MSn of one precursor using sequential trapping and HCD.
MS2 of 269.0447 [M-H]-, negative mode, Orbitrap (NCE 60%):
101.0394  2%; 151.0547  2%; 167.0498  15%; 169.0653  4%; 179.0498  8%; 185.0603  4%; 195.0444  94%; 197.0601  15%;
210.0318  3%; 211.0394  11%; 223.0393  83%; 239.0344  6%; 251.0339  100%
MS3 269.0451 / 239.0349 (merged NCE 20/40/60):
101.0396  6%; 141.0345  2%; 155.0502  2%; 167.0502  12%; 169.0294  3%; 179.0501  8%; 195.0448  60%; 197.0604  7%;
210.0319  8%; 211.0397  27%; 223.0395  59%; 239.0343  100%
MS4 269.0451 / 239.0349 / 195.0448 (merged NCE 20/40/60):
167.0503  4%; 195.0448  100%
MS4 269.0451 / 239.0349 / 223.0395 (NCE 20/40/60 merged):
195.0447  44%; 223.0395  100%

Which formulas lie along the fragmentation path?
C15H9O5-, minus CH2O gives C14H7O4-, minus CO2 gives C13H7O2-
C15H9O5-, minus CH2O gives C14H7O4-, minus O gives C14H7O3-
- So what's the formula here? C15H10O5
- Proposed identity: Lucidin
- Which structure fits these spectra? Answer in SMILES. O=C1c2ccccc2C(=O)c2c1cc(O)c(CO)c2O
- Reported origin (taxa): Rubia tinctorum, Rubia wallichiana, Morinda citrifolia and 8 more
